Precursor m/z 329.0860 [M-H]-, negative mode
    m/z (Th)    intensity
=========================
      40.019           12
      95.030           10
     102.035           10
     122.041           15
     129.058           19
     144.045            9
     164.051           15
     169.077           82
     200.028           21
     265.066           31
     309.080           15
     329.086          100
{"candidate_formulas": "C18H16ClFN2O (-0.7 ppm), C15H17ClF2N2O2 (-4.2 ppm), C19H11FN4O (+4.8 ppm); 38 CHNOPSFCl formulas within 5 ppm", "formula": "C18H16ClFN2O", "fragments": "309.080 C18H14ClN2O-, 200.028 C9H8ClFNO-, 169.077 C11H9N2-, 164.051 C9H7FNO-, 129.058 C9H7N-, 122.041 C7H5FN-, 95.030 C6H4F-, 40.019 C2H2N-", "smiles": "O=C(CCc1ccc2[nH]ccc2c1)NCc1ccc(F)c(Cl)c1", "name": "N-[(3-CHLORO-4-FLUOROPHENYL)METHYL]-3-(1H-INDOL-5-YL)PROPANAMIDE", "instrument": "Orbitrap ID-X, MSn scans merged into one pseudo-MS2", "collision_energy": "NCE 20/40/45/60 merged"}
